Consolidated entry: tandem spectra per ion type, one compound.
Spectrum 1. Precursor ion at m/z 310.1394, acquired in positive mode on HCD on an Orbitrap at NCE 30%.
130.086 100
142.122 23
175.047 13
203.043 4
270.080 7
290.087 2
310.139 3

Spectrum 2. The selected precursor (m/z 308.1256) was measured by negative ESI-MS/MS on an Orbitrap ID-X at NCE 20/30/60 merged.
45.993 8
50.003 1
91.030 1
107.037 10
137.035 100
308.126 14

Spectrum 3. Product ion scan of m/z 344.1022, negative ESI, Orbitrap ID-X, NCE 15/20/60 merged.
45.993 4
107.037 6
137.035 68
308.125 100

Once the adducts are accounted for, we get 309.1321 from 310.1394 as [M+H]+, 309.1329 from 308.1256 as [M-H]-, 309.1328 from 344.1022 as [M+Cl]-.
{"formula": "C14H19N3O5", "fragments": "from the [M+Cl]- precursor, 308.125 C14H18N3O5-, 137.035 C6H5N2O2-, 45.993 NO2-", "smiles": "C1(CO)CC(O)CN1CCC(=O)Nc1ccccc1[N+](=O)[O-]"}
